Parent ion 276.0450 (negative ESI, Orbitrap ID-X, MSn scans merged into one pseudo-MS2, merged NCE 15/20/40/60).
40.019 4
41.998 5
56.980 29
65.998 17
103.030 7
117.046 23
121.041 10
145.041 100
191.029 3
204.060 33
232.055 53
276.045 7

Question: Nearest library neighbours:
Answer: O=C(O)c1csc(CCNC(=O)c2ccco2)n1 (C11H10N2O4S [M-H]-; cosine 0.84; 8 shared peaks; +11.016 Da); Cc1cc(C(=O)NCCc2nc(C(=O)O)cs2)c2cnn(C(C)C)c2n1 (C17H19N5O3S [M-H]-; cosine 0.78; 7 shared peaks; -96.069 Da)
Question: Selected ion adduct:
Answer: [M-H]-
Question: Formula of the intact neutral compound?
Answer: C12H11N3O3S
Question: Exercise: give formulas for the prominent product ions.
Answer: 232.055 C11H10N3OS-, 204.060 C10H10N3S-, 121.041 C6H5N2O-, 117.046 C7H5N2-, 103.030 C6H3N2-, 41.998 CNO-, 40.019 C2H2N-
Question: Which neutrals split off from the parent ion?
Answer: CO2 (carbon dioxide) to 232.055
Question: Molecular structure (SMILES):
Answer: O=C(O)c1csc(CCNC(=O)c2ccccn2)n1
